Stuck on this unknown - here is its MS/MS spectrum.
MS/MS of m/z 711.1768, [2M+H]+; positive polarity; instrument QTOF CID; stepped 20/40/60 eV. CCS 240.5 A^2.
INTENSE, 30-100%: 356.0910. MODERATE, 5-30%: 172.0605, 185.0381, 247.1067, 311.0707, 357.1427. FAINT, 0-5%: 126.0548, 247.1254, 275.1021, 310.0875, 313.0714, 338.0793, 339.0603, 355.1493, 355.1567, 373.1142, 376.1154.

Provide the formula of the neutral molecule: C14H17N3O6S
SMILES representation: CN(CC(=O)O)C(=O)C1CC(=O)N(c2cccc(S(N)(=O)=O)c2)C1
